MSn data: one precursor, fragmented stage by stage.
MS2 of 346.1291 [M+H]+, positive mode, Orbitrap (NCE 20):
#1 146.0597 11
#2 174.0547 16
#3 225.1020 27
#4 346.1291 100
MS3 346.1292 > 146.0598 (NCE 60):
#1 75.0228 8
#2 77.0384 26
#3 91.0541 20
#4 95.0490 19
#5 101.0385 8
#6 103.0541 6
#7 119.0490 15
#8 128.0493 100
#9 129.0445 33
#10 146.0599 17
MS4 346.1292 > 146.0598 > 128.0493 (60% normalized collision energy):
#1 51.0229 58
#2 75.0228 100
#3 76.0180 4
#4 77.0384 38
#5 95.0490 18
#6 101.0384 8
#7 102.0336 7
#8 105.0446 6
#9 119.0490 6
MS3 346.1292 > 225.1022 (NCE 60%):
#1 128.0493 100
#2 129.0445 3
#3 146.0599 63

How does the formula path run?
C19H16N5O2+ -(C5H3N3O)-> C14H13N2O+
formula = C19H15N5O2
smiles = N#Cc1nccnc1OC1CCN(C(=O)c2nccc3ccccc23)C1
